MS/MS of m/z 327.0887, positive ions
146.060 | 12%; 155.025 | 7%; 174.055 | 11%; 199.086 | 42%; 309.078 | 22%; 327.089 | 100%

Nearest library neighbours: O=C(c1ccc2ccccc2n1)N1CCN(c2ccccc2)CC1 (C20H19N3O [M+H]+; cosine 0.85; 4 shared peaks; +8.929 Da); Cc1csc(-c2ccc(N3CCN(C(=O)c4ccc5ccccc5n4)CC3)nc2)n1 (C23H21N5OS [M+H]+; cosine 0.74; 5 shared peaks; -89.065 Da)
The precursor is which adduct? [M+H]+
From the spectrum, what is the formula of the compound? C18H15ClN2O2
Structure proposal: O=C(NCCOc1ccc(Cl)cc1)c1ccc2ccccc2n1
MS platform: Orbitrap ID-X
CE: NCE 20%
